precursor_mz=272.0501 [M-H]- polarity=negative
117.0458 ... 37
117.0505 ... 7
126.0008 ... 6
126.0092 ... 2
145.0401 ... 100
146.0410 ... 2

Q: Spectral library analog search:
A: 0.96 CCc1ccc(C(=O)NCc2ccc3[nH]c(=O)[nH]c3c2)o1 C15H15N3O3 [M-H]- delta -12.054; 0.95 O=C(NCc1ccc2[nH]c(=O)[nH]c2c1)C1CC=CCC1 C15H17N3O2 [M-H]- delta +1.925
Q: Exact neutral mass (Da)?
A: 273.0572
Q: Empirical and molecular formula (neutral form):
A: C13H11N3O2S
Q: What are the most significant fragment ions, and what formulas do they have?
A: 145.0401 C8H5N2O-; 126.0008 C5H4NOS-; 117.0458 C7H5N2-
Q: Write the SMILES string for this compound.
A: c1(=O)[nH]c2ccc(CNC(=O)c3cccs3)cc2[nH]1
Q: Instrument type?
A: Bruker timsTOF Pro 2
Q: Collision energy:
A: 40 eV
Q: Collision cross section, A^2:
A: 170.4
